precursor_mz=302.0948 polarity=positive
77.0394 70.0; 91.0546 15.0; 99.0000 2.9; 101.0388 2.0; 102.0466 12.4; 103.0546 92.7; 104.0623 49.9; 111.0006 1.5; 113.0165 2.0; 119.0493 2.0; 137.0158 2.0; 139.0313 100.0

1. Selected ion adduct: [M+H]+
2. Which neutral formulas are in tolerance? C10H16ClN7S (-0.4 ppm), C8H18ClFN5O2P (+1.5 ppm), C17H16ClNO2 (+1.9 ppm), C9H21Cl2N5S (-6.5 ppm), C10H13ClFN7O (+7.0 ppm); 45 CHNOPSFCl formulas within 10 ppm
3. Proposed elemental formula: C17H16ClNO2
4. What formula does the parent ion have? C17H17ClNO2+
5. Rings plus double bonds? 10
6. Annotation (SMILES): Cc1ccc(Cl)cc1CNC(=O)C1COc2ccccc21
7. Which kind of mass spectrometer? Bruker timsTOF Pro 2
8. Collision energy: 60 eV
9. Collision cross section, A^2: 169.8
